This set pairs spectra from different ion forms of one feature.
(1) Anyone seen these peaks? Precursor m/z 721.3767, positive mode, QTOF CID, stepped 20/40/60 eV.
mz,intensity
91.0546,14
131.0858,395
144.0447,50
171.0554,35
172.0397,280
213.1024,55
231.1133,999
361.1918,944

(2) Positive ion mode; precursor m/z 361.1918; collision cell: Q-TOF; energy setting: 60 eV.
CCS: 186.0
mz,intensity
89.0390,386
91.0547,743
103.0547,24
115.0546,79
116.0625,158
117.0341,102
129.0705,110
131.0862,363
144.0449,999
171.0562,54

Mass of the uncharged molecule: 360.1847 from 721.3767 as [2M+H]+; 360.1845 from 361.1918 as [M+H]+.
Top-ranked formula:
C23H24N2O2
Which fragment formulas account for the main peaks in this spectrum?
from the [M+H]+ precursor, 144.0449 C9H6NO+, 131.0862 C10H11+, 116.0625 C9H8+, 91.0547 C7H7+, 89.0390 C7H5+
What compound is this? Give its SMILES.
c12ccccc1CCC(N(CCC)C(=O)c1cc3ccccc3c(=O)[nH]1)C2
